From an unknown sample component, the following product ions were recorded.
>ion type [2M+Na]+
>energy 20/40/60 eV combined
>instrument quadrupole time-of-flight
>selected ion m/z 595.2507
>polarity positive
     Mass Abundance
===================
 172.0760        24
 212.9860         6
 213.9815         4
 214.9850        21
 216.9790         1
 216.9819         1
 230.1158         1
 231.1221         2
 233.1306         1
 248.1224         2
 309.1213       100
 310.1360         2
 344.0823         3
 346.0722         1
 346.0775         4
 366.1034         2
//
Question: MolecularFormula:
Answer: C16H18N2O3
Question: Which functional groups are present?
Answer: carboxylic acid, amide, benzene ring, indole, pyrrolidine
Question: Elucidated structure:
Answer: CCn1cc(C(=O)N2CCC(C(=O)O)C2)c2ccccc21
Question: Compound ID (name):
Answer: 1-(1-ethyl-1H-indole-3-carbonyl)pyrrolidine-3-carboxylic acid
